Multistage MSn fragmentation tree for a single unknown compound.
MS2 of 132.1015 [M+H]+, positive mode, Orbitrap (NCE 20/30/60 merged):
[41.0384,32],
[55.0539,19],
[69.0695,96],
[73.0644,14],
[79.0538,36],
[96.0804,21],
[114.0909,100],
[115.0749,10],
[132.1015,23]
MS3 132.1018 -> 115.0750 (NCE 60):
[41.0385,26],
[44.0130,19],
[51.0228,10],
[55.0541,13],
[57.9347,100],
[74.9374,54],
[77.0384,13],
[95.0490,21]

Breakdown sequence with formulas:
C6H14NO2+ -(H3N)-> C6H11O2+
Question: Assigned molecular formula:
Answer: C6H13NO2
Question: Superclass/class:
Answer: Fatty Acyls / Fatty acids and conjugates
Question: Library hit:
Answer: 6-aminohexanoic acid
Question: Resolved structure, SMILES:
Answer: NCCCCCC(=O)O
Question: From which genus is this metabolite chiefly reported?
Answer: Arabidopsis
